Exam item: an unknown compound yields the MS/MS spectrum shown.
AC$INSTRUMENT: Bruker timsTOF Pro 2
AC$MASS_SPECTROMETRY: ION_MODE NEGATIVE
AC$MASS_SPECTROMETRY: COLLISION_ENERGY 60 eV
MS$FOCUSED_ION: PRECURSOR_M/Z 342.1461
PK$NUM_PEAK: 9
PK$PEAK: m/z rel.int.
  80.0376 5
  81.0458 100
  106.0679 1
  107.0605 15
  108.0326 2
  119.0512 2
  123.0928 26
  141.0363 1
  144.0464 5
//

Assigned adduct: [M-H]-. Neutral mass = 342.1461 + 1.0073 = 343.1534 Da.
Formula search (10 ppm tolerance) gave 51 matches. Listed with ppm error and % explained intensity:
C18H21N3O4 +0.5 ppm, 100%
C11H21N9O2S -1.5 ppm, 100%
C15H22FN3O5 -2.8 ppm, 100%
Coverage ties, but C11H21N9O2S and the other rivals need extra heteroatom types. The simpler C18H21N3O4 is right (+0.5 ppm; RDBE 10).
Product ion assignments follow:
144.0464 C9H6NO-, loss of C9H14N2O3
123.0928 C7H11N2-, loss of C11H9NO4
107.0605 C6H7N2-, loss of C12H13NO4
81.0458 C4H5N2-, loss of C14H15NO4
80.0376 C4H4N2-, loss of C14H16NO4
Product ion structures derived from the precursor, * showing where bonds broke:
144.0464 *NC(*)c1ccc2c(c1)CCO2
123.0928 *c1cnn(C(C)C)c1C
81.0458 *c1cnn(*)c1C
80.0376 *c1cnn(*)c1C
This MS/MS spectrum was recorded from Cc1c(C(=O)NC(C(=O)O)c2ccc3c(c2)CCO3)cnn1C(C)C, which has the formula C18H21N3O4.
